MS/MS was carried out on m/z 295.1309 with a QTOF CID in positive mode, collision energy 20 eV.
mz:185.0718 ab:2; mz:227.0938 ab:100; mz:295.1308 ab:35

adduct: [M+H]+
neutral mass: 294.1229
formula: C15H14N6O
fragments: 227.0938 C12H11N4O+
groups: amide, benzene ring, imidazole
smiles: Nc1nccnc1C(=O)Nc1cccc(Cn2ccnc2)c1
